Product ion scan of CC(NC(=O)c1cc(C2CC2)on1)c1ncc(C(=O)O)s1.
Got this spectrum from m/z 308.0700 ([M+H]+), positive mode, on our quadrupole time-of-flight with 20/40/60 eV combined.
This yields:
Mass	Intensity	annotation
70.9954	22
81.0139	24
112.0221	259	C5H6NS+
131.0109	126
136.0399	142	C7H6NO2+
153.0665	102	C7H9N2O2+
156.0120	999	C6H6NO2S+
158.0079	50
159.0057	519
242.0794	164
308.0704	86	C13H14N3O4S+
Collision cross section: 172.2
